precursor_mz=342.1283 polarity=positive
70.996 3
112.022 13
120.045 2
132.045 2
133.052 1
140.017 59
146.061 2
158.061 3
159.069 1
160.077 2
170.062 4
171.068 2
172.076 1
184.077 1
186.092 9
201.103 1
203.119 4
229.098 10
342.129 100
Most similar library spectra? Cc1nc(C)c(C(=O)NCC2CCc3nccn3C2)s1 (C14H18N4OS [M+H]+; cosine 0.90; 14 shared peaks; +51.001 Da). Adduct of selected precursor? [M+H]+. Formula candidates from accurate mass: C12H25Cl2N5S (+0.7 ppm), C12H18F3N3O5 (+3.4 ppm), C18H19N3O2S (+3.6 ppm), C12H24FN3O3S2 (-9.6 ppm); 63 CHNOPSFCl formulas within 10 ppm. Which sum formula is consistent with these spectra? C18H19N3O2S. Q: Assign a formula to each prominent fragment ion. 229.098 C13H13N2O2+; 203.119 C12H15N2O+; 186.092 C12H12NO+; 170.062 C11H8NO+; 158.061 C10H8NO+; 140.017 C6H6NOS+; 112.022 C5H6NS+. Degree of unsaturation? 11. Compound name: 2-[1-(2,4-dimethyl-1,3-thiazole-5-carbonyl)piperidin-4-yl]-1,3-benzoxazole. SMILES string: Cc1nc(C)c(C(=O)N2CCC(c3nc4ccccc4o3)CC2)s1. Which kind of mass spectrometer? Bruker timsTOF Pro 2. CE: stepped 20/40/60 eV. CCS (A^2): 185.4.
